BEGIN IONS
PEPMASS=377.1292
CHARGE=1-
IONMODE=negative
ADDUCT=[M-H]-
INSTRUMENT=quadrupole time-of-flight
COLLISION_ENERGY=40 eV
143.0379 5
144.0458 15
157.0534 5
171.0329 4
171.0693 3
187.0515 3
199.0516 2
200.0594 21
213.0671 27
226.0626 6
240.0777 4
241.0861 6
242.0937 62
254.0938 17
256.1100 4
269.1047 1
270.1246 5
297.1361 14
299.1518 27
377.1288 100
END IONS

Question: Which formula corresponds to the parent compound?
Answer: C17H22N4O4S
Question: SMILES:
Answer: c1[nH]c2ccccc2c(=O)c1C(=O)NCCN1CCN(S(C)(=O)=O)CC1
